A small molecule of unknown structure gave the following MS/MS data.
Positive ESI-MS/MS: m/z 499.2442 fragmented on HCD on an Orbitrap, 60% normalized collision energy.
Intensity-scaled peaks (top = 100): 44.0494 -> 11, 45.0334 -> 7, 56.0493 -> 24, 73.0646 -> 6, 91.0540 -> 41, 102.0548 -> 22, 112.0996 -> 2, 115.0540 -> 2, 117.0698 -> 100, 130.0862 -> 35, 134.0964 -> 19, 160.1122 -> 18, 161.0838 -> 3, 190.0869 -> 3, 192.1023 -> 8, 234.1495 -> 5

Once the [M+H]+ adduct is accounted for, M = 499.2442 - 1.0073 = 498.2369 Da.
Within 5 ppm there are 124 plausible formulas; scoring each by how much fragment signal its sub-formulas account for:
C22H31N10O2P 0.0 ppm, 100%
C23H30F4N6O2 +0.6 ppm, 100%
C27H34N2O7 +0.6 ppm, 100%
C20H34N8O5S -0.7 ppm, 100%
Rather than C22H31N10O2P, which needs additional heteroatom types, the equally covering C27H34N2O7 is selected (+0.6 ppm, RDBE 12).
Diagnostic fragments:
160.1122 C11H14N+, loss of C16H21NO7
134.0964 C9H12N+, loss of C18H23NO7
130.0862 C6H12NO2+, loss of C21H23NO5
117.0698 C9H9+, loss of C18H26N2O7
102.0548 C4H8NO2+, loss of C23H27NO5
91.0540 C7H7+, loss of C20H28N2O7; benzyl/tropylium
56.0493 C3H6N+, loss of C24H29NO7
These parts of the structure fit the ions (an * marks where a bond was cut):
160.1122 *C(C)NC(*)CCc1ccccc1
134.0964 *NC(*)CCc1ccccc1
117.0698 *C(*)CCc1ccccc1
102.0548 *NC(*)C(=O)OCC
The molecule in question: Moexipril (C27H34N2O7), SMILES c1ccccc1CCC(NC(C)C(=O)N1Cc2cc(OC)c(OC)cc2CC1C(=O)O)C(=O)OCC.
Which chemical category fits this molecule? Carboxylic acids and derivatives / Amino acids, peptides, and analogues
